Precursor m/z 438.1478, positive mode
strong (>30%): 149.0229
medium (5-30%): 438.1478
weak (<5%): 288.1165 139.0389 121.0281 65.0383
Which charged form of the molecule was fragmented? [M+H]+. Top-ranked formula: C23H23N3O4S. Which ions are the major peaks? 149.0229 C8H5O3+; 121.0281 C7H5O2+; 65.0383 C5H5+. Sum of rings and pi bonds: 14. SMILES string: COc1ccc(Cc2nnc(C3CCN(C(=O)c4ccc5c(c4)OCO5)CC3)s2)cc1. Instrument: Orbitrap ID-X. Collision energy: merged NCE 20/30/60.
